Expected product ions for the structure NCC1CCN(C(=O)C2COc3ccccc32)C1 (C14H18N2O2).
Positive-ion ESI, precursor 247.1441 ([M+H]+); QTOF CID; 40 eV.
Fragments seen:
High, 30-100% at m/z 91.055 / 119.049.
Mid, 5-30% at m/z 84.081 / 101.108.
Collision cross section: 154.8
